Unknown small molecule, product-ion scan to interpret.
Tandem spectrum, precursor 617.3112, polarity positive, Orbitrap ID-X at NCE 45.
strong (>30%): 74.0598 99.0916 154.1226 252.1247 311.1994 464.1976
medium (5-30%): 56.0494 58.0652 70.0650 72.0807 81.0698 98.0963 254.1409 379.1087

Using [M+H]+, the arithmetic 617.3112 - 1.0073 gives 616.3039 Da for M.
Formula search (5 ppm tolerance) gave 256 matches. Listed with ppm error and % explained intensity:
C32H41N8O3P 0.0 ppm, 100%
C24H42F5N8O3P +0.3 ppm, 100%
C33H41ClN8O2 -0.3 ppm, 100%
C34H44F3N2O3P -0.4 ppm, 97%
C35H44ClF3N2O2 -0.7 ppm, 100%
C33H41ClN8O2 and C32H41N8O3P tie on the fragments. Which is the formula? C33H41ClN8O2 (-0.3 ppm, RDBE 17).
Explaining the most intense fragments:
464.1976 C24H27ClN7O+, loss of C9H15NO
379.1087 C19H16ClN6O+, loss of C14H26N2O
254.1409 C14H16N5+, loss of C19H26ClN3O2
252.1247 C14H14N5+, loss of C19H28ClN3O2
154.1226 C9H16NO+, loss of C24H26ClN7O
99.0916 C5H11N2+, loss of C28H31ClN6O2
74.0598 C3H8NO+, loss of C30H34ClN7O
72.0807 C4H10N+, loss of C29H32ClN7O2
70.0650 C4H8N+, loss of C29H34ClN7O2
All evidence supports C33H41ClN8O2 with the connectivity CCC(=O)NC1CCC(N2C(=O)N(c3ccccc3Cl)Cc3cnc(Nc4ccc(N5CCN(C)CC5)c(C)c4)nc32)CC1.
This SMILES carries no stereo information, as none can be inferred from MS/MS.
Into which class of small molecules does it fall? Organoheterocyclic compounds > Diazinanes > Piperazines
